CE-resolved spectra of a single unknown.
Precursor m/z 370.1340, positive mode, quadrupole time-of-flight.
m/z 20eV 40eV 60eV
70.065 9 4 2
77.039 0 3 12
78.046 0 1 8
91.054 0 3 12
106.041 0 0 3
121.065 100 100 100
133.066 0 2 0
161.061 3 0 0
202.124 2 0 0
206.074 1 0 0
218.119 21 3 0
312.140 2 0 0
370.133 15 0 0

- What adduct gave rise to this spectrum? [M+H]+
- Assign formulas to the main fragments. 218.119 C13H16NO2+; 121.065 C8H9O+; 91.054 C7H7+; 77.039 C6H5+
- Predicted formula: C18H19N5O2S
- Name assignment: N-cyclopropyl-N-[(4-methoxyphenyl)methyl]-2-[5-(thiophen-2-yl)-2H-1,2,3,4-tetrazol-2-yl]acetamide
- Structure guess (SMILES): COc1ccc(CN(C(=O)Cn2nnc(-c3cccs3)n2)C2CC2)cc1
